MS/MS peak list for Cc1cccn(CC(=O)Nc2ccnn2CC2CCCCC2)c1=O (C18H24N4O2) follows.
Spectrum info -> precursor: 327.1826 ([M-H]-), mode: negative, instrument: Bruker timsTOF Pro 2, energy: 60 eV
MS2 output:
mz,RelativeIntensity,assignment
81.0214,0.05,
82.0410,0.14,C3H4N3-
82.0441,0.06,
92.0492,0.03,C6H6N-
94.0651,0.02,C6H8N-
107.0370,0.11,
108.0457,1.00,C6H6NO-
CCS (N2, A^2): 182.1
